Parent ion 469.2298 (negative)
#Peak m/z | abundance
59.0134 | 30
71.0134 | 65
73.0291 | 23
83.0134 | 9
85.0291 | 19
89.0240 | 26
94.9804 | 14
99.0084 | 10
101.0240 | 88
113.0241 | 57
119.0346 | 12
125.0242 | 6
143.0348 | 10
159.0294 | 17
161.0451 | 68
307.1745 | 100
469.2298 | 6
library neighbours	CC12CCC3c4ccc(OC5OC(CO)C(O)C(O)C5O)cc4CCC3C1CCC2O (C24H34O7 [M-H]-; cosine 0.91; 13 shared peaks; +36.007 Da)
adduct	[M-H]-
neutral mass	470.2363
formula	C20H38O12
fragments	307.1745 C14H27O7-; 161.0451 C6H9O5-; 113.0241 C5H5O3-; 101.0240 C4H5O3-; 71.0134 C3H3O2-
diagnostic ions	113.0241 = hexuronic-acid or hexose ring fragment, 59.0134 = acetate or sugar cross-ring ion
smiles	CC(C)CCC(O)CCOC1OC(CO)C(O)C(O)C1OC1OC(CO)C(O)C(O)C1O
instrument	Orbitrap ID-X
collision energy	30% (normalized)
